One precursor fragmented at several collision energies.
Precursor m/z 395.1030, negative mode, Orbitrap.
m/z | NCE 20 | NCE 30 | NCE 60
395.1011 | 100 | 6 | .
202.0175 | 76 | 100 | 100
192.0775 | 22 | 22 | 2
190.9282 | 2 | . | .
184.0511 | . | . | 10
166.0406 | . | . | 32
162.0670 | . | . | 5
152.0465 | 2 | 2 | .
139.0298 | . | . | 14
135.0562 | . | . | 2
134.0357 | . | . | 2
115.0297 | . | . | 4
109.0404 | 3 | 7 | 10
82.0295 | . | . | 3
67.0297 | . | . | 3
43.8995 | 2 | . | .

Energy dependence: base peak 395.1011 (C19H16ClN6O2-) at low CE -> 202.0175 (C10H5ClN3-) at high CE.
Name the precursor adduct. [M-H]-
Major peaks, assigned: 202.0175 C10H5ClN3-, 192.0775 C9H10N3O2-, 166.0406 C10H4N3-, 139.0298 C9H3N2-, 109.0404 C5H5N2O-
Molecular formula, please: C19H17ClN6O2
Write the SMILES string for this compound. CC(=O)c1cc(C(=O)NC(C)Cn2ccc(-c3ccc(C#N)c(Cl)c3)n2)[nH]n1
